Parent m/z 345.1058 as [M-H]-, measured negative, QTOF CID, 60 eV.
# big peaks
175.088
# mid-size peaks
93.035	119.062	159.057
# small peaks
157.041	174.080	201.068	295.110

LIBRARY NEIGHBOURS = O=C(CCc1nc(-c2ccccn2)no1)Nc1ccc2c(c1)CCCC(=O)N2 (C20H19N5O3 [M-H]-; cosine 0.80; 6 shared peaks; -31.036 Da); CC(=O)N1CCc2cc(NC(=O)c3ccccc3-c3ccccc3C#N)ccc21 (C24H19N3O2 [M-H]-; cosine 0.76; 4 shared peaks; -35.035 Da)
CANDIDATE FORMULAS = C18H16F2N2O3 (+0.5 ppm), C14H28Cl2O3S (-1.6 ppm), C11H21F3N4OS2 (+6.3 ppm), C12H19ClN6O4 (-7.4 ppm), C16H15F5N2O (+7.6 ppm); 89 CHNOPSFCl formulas within 10 ppm
FORMULA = C18H16F2N2O3
PRECURSOR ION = C18H15F2N2O3-
FRAGMENTS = 295.110 C17H15N2O3-, 159.057 C9H7N2O-, 157.041 C9H5N2O-
SMILES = O=C1CCCc2cc(NC(=O)c3ccccc3OC(F)F)ccc2N1
